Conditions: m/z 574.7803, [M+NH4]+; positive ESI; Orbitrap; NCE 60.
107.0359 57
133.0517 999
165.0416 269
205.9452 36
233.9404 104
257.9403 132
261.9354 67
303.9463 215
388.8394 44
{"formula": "C9H6I3NO3", "fragments": "388.8394 C7H5I2NO2+, 303.9463 C9H7INO3+, 257.9403 C8H5INO+", "class": "Benzene and substituted derivatives / Benzoic acids and derivatives", "groups": "carboxylic acid, amide, benzene ring", "name": "Acetrizoic acid", "smiles": "CC(=O)Nc1c(I)cc(I)c(C(=O)O)c1I"}
